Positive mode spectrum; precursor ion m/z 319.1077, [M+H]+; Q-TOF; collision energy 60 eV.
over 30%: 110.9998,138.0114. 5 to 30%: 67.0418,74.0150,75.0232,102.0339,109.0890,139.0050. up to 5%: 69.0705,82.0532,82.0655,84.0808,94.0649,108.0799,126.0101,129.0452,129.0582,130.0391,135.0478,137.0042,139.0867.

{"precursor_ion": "C14H16ClN6O+", "fragments": "110.9998 C6H4Cl+; 75.0232 C6H3+; 74.0150 C6H2+", "formula": "C14H15ClN6O", "smiles": "CC(C)Cc1nc(Cn2nnc(-c3ccc(Cl)cc3)n2)no1"}
